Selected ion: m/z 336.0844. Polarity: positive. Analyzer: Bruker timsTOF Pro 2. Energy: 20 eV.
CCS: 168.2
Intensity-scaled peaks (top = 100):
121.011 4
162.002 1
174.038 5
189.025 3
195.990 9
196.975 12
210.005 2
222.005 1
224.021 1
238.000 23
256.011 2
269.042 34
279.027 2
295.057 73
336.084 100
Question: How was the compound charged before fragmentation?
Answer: [M+H]+
Question: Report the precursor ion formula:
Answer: C15H18N3O2S2+
Question: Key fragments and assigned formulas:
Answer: 295.057 C13H15N2O2S2+, 269.042 C11H13N2O2S2+, 238.000 C10H8NO2S2+
Question: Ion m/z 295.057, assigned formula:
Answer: C13H15N2O2S2+
Question: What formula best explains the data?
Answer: C15H17N3O2S2
Question: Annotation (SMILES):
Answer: c1cccc(-c2sc(C)nc2S(=O)(=O)N(C)C(C)CC#N)c1
